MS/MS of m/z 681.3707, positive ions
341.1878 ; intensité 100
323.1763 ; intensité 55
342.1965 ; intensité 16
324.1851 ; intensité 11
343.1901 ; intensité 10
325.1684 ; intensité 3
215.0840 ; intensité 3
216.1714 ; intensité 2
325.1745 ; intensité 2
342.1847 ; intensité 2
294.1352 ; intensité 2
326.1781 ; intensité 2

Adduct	[2M+H]+
Formula	C17H28N2O3S
Fragments	341.1878 C17H29N2O3S+
Smiles	CC(NCc1ccc(S(=O)(=O)N(C)C)cc1)C1(O)CCCCC1
Instrument	Bruker timsTOF Pro 2
Collision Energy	40 eV
Ccs	249.3
